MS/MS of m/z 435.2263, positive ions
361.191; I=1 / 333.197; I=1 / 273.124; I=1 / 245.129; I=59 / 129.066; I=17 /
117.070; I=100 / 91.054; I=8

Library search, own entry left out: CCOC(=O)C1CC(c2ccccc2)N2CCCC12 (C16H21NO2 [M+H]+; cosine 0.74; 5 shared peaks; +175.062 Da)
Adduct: [M+H-H2O]+
Write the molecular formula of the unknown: C26H32N2O5
Fragment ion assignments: 245.129 C14H17N2O2+, 129.066 C5H9N2O2+, 117.070 C9H9+, 91.054 C7H7+
Diagnostic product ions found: 91.054 = benzyl/tropylium
Class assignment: Peptoid-peptide hybrids
Functional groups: carboxylic acid; ester; amide; secondary amine; benzene ring
Structure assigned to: Delapril
Annotation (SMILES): CCOC(=O)C(CCc1ccccc1)NC(C)C(=O)N(CC(=O)O)C1Cc2ccccc2C1
Instrument: Orbitrap ID-X
Energy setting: NCE 30%
